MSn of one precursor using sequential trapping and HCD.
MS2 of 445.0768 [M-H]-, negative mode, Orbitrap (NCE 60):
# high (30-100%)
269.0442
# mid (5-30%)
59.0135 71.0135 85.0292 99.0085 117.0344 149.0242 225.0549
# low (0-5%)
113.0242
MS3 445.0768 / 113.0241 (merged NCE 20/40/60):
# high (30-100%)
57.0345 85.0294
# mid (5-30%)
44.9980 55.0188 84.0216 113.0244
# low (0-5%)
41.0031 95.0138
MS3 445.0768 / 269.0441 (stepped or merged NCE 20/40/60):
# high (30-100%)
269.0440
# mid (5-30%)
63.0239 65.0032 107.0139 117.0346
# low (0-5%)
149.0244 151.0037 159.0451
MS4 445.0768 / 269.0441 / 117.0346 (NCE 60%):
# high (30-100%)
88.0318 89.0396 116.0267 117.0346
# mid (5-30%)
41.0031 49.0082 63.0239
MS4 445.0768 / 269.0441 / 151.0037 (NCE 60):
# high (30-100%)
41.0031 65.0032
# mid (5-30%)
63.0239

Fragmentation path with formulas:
C21H17O11-, minus C16H12O8 gives C5H5O3-
C21H17O11-, minus C6H8O6 gives C15H9O5-, minus C7H4O4 gives C8H5O-
formula	C21H18O11
smiles	O=C(O)C1OC(Oc2cc(O)c3c(=O)cc(-c4ccc(O)cc4)oc3c2)C(O)C(O)C1O
name	apigenin-7-O-glucuronide
reported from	Tanacetum parthenium, Scutellaria baicalensis and 61 more
